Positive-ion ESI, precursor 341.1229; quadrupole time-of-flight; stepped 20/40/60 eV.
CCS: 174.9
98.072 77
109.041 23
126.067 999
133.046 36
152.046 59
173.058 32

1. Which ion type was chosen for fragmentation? [M+H]+
2. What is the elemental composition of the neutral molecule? C15H15F3N4O2
3. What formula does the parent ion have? C15H16F3N4O2+
4. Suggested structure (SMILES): Cn1ccnc(NC(=O)NCc2ccccc2CC(F)(F)F)c1=O
